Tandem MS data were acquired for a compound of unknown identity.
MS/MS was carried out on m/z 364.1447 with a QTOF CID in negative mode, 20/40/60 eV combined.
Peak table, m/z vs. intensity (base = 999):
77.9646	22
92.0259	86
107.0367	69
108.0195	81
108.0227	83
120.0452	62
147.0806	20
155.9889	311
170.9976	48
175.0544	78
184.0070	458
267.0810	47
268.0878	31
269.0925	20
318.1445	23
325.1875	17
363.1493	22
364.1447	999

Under [M-H]-, neutral M equals 364.1447 + 1.0073 = 365.1520 Da.
10 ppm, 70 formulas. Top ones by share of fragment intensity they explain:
C16H23N5O3S -0.5 ppm, 96%
C11H24ClN9OS +1.8 ppm, 94%
C13H24FN5O4S -3.6 ppm, 96%
C17H24N3O4P +4.2 ppm, 91%
C15H28ClN3O3S -5.5 ppm, 93%
Parsimony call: C16H23N5O3S (-0.5 ppm, RDBE 8) beats C13H24FN5O4S, which covers the fragments equally but needs more heteroatom kinds.
Top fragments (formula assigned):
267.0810 C12H15N2O3S-, loss of C4H7N3
184.0070 C7H6NO3S-, loss of C9H16N4
175.0544 C6H11N2O2S-, loss of C10H11N3O
92.0259 C4H2N3-, loss of C12H20N2O3S
Annotated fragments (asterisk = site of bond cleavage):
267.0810 *Oc1ccc(S(=O)(=O)NCC2CCCNC2)cc1
175.0544 *S(=O)(=O)NCC1CCCNC1
Pretty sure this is 4-[(1-methyl-1H-1,2,4-triazol-5-yl)methoxy]-N-[(piperidin-3-yl)methyl]benzene-1-sulfonamide, C16H23N5O3S, SMILES n1cnn(C)c1COc1ccc(S(=O)(=O)NCC2CCCNC2)cc1.
